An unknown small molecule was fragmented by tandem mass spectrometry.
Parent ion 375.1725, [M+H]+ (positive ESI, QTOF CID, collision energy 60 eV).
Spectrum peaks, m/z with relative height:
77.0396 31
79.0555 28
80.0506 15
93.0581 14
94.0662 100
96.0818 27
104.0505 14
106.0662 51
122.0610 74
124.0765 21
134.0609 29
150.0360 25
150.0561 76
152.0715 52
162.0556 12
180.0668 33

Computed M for [M+H]+: 375.1725 - 1.0073 = 374.1652
Elemental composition C20H23FN2O4 (+2.8 ppm, RDBE 10), picked from 93 formulas within 10 ppm.
Explained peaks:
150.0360 C8H5FNO+, loss of C12H19NO3
96.0818 C6H10N+, loss of C14H14FNO4
These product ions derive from O=C(Nc1ccc(OC2CCCC2)c(F)c1)c1coc(C2CCOCC2)n1, molecular formula C20H23FN2O4.
